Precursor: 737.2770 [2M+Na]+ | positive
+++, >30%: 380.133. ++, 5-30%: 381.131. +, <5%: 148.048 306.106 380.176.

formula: C17H19N5O4
precursor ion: C34H38N10NaO8+
fragments: 380.133 C17H19N5NaO4+
smiles: CNC(=O)c1ccn(C2CCCN(C(=O)c3ccc([N+](=O)[O-])cc3)C2)n1
instrument: Bruker timsTOF Pro 2
collision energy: 60 eV
ccs: 267.9
